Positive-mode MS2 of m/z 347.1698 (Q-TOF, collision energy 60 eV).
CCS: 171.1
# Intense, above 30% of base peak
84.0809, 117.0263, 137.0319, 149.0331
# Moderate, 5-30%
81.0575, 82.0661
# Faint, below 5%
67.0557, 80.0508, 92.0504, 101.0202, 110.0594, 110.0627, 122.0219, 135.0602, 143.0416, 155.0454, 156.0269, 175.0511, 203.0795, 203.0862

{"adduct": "[M+H]+", "candidate_formulas": "C17H25ClF2N2O (+0.5 ppm), C15H21F3N4O2 (+2.5 ppm), C8H18F4N10O (+6.9 ppm); 57 CHNOPSFCl formulas within 10 ppm", "formula": "C15H21F3N4O2", "fragments": "149.0331 C5H4F3N2+; 137.0319 C4H4F3N2+; 117.0263 C4H3F2N2+; 84.0809 C5H10N+; 82.0661 C5H8N+", "diagnostic_ions": "84.0809 = tetrahydropyridinium (piperidine type)", "groups": "urea, piperidine, pyrazole, trifluoromethyl", "name": "N-(oxan-4-yl)-4-[3-(trifluoromethyl)-1H-pyrazol-1-yl]piperidine-1-carboxamide", "smiles": "O=C(NC1CCOCC1)N1CCC(n2ccc(C(F)(F)F)n2)CC1"}
